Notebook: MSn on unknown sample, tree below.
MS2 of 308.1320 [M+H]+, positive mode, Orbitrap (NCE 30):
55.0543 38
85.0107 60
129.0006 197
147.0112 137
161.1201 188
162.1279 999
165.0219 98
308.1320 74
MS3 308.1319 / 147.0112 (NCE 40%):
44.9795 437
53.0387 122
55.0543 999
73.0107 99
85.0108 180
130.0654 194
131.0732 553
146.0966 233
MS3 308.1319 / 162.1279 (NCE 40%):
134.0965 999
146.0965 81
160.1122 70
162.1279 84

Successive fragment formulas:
C16H22NO3S+, minus C11H15N gives C5H7O3S+
C16H22NO3S+, minus C5H6O3S gives C11H16N+
FORMULA	C16H21NO3S
SMILES	Cc1cc(C)c2c(c1)N(C(=O)C1CCS(=O)(=O)C1)CCC2
